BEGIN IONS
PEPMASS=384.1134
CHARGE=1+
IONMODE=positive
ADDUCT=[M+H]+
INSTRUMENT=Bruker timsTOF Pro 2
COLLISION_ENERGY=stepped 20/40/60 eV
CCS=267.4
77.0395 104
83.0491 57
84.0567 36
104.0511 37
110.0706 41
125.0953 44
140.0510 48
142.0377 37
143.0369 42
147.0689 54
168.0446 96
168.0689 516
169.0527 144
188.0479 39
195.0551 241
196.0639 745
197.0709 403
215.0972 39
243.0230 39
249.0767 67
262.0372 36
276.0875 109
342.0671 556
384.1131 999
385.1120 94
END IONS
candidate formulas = C20H18ClF4N (-0.7 ppm), C15H15F6N3O2 (-1.9 ppm), C18H17N5O3S (+2.4 ppm), C15H19ClFN7S (-8.9 ppm), C12H21F4NO6S (+9.3 ppm); 139 CHNOPSFCl formulas within 10 ppm
formula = C18H17N5O3S
rdbe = 13
groups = sulfonamide; benzene ring; pyridine; pyrazole
smiles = CC(C)n1ccc(NS(=O)(=O)c2cnc3onc(-c4ccccc4)c3c2)n1
